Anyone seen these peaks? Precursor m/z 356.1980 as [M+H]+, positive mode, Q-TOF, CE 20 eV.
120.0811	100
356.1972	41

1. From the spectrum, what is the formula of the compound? C20H25N3O3
2. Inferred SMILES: Cc1ccoc1C(=O)NC1CCN(C(=O)CN(C)c2ccccc2)CC1
